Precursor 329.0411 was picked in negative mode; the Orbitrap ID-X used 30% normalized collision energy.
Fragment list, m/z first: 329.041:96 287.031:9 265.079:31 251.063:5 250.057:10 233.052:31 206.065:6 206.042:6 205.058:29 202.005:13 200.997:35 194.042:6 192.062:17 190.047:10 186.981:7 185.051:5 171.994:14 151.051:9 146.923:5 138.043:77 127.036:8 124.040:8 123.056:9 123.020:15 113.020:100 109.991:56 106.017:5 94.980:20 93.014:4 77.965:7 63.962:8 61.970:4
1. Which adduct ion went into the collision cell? [M-H]-
2. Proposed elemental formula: C13H12F2N2O4S
3. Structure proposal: COC(=O)C1=CN(Cc2cc(F)cc(F)c2)S(=O)(=O)N=C1C
